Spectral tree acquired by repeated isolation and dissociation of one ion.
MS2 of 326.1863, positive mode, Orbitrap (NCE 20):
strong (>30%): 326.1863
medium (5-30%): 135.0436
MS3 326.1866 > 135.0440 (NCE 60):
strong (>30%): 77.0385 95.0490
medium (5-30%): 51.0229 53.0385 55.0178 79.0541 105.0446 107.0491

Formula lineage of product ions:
C19H24N3O2+ -(C11H17N3)-> C8H7O2+
{"adduct": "[M+H]+", "formula": "C19H23N3O2", "smiles": "Cc1ccc(O)cc1C(=O)N1CCCC2c3ncn(C)c3CCC21"}
